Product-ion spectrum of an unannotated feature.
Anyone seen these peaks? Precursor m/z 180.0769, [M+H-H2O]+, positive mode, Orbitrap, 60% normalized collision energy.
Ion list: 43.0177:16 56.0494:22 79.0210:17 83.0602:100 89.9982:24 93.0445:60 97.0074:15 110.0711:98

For [M+H-H2O]+ the neutral molecule weighs 180.0769 + 17.0033 = 197.0802.
We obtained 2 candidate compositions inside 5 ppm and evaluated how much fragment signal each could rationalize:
C8H11N3O3 +0.7 ppm, 84%
Selected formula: C8H11N3O3 (error +0.7 ppm, RDBE 5).
Main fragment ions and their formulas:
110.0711 C5H8N3+, loss of C3H2O2; histidine immonium
93.0445 C5H5N2+, loss of C3H5NO2
83.0602 C4H7N2+, loss of C4H3NO2
56.0494 C3H6N+, loss of C5H4N2O2
43.0177 C2H3O+, loss of C6H7N3O
Give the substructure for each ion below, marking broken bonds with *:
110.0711 *NC(*)Cc1cnc[nH]1
93.0445 *C(*)Cc1cnc[nH]1
83.0602 *Cc1cnc[nH]1
What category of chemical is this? Organic acids and derivatives > Carboxylic acids and derivatives > Amino acids, peptides, and analogues
It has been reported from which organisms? Caenorhabditis elegans
Annotated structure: N-Acetyl-L-histidine (C8H11N3O3), CC(=O)NC(Cc1cnc[nH]1)C(=O)O
